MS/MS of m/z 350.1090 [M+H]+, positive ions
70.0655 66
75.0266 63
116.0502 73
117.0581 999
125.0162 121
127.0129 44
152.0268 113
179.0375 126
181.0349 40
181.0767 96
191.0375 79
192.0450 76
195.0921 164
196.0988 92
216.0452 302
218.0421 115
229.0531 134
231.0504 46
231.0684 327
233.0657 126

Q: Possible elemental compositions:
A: C17H20ClN3OS (+0.5 ppm), C16H20N3O2PS (+1.0 ppm), C20H16FN3S (-9.1 ppm), C11H18F3NO8 (+9.4 ppm), C13H15F4N5S (+9.4 ppm); 85 CHNOPSFCl formulas within 10 ppm
Q: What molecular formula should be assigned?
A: C17H20ClN3OS
Q: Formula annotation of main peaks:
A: 231.0684 C13H12ClN2+, 229.0531 C13H10ClN2+, 195.0921 C13H11N2+, 181.0767 C12H9N2+, 179.0375 C9H8ClN2+
Q: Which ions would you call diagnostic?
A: 70.0655 = pyrrolinium (proline/pyrrolidine immonium)
Q: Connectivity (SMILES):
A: CSC(C)C(=O)N1CCCC1c1nc(-c2ccc(Cl)cc2)c[nH]1
Q: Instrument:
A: Bruker timsTOF Pro 2
Q: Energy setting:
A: 60 eV
Q: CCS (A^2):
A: 185.6
